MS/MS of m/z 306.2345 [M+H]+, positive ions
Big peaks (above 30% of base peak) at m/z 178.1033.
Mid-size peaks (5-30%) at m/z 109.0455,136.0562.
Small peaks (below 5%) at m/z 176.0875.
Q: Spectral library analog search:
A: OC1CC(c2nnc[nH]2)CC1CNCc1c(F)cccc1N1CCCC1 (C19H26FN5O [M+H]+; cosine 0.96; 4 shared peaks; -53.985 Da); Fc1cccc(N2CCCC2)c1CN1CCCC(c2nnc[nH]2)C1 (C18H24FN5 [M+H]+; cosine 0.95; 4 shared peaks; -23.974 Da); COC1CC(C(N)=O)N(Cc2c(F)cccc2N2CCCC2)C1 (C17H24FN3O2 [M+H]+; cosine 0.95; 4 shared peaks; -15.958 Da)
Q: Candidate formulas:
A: C18H28FN3 (+1.6 ppm), C15H29F2N3O (-2.1 ppm), C17H33ClFN (-4.4 ppm); 6 CHNOPSFCl formulas within 10 ppm
Q: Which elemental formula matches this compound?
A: C18H28FN3
Q: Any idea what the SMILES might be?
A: CC(N)C1CCN(Cc2c(F)cccc2N2CCCC2)CC1
Q: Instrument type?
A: Bruker timsTOF Pro 2
Q: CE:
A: 40 eV
Q: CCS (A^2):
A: 168.8
